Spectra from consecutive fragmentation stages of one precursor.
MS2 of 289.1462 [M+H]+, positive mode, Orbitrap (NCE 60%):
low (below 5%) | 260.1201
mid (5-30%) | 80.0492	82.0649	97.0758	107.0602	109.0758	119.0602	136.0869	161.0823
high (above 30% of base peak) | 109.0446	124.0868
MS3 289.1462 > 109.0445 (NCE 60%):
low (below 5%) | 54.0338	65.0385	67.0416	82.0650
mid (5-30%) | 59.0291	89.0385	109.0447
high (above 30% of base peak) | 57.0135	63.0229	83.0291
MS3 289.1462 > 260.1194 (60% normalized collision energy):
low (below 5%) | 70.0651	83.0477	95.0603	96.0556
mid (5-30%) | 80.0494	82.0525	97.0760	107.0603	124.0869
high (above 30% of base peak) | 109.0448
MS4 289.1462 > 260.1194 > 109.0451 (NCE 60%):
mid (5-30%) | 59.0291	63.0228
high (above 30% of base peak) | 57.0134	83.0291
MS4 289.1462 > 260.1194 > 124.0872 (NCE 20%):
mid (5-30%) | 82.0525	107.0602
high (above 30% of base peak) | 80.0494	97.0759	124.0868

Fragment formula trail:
C15H18FN4O+ -(C8H12N4O)-> C7H6F+
C15H18FN4O+ -(CH3N)-> C14H15FN3O+ -(C7H9N3O)-> C7H6F+
C15H18FN4O+ -(CH3N)-> C14H15FN3O+ -(C8H5FO)-> C6H10N3+
- Composition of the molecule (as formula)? C15H17FN4O
- Which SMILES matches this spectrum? O=C(Cc1cccc(F)c1)Nc1cn[nH]c1C1CCNC1
- Structure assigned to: 2-(3-fluorophenyl)-N-[5-(pyrrolidin-3-yl)-1H-pyrazol-4-yl]acetamide
